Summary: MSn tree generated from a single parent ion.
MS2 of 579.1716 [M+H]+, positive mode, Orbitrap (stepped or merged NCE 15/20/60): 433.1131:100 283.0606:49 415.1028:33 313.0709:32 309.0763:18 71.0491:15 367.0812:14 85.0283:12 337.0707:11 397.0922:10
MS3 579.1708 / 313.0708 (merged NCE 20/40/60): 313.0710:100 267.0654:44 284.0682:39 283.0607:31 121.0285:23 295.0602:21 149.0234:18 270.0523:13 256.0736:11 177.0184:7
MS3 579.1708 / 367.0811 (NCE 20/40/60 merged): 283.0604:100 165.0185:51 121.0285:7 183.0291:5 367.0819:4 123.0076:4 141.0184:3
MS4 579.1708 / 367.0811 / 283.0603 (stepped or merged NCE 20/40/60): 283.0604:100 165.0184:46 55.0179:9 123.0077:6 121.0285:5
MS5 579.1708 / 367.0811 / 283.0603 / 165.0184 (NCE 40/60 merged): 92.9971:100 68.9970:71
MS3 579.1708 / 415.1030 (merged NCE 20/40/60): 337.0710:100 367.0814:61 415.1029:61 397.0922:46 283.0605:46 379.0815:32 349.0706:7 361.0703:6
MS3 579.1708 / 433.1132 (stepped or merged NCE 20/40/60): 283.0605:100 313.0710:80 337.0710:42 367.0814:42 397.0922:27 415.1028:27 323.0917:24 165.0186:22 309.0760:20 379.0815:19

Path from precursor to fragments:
C27H31O14+, minus C10H18O8 gives C17H13O6+
C27H31O14+, minus C7H16O7 gives C20H15O7+, minus C4H4O2 gives C16H11O5+
C27H31O14+, minus C6H12O5 gives C21H19O9+
C27H31O14+, minus C6H10O4 gives C21H21O10+
Give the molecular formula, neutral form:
C27H30O14
State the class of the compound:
Flavonoid glycosides
Natural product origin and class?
Shikimates and Phenylpropanoids / Flavonoids / Flavones
Compound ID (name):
isovitexin 2''-O-rhamnoside
Inferred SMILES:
CC1OC(OC2C(c3c(O)cc4oc(-c5ccc(O)cc5)cc(=O)c4c3O)OC(CO)C(O)C2O)C(O)C(O)C1O
Which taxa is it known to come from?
Tripterospermum japonicum, Tripterospermum chinense, Crataegus pinnatifida, Crataegus monogyna
